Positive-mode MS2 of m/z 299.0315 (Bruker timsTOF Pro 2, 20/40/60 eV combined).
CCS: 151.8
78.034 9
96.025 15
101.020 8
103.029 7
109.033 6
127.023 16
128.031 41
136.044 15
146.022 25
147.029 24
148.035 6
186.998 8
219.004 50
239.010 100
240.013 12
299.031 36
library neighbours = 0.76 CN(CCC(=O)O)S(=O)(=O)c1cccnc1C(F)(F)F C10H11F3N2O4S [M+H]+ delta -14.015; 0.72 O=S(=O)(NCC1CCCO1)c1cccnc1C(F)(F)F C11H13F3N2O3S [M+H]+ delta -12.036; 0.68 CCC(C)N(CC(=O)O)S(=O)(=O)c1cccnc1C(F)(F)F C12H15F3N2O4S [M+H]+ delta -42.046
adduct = [M+H]+
neutral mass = 298.0235
formula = C9H9F3N2O4S
neutral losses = C2H4O2 (acetic acid) to 239.010
smiles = O=C(O)CCNS(=O)(=O)c1cccnc1C(F)(F)F
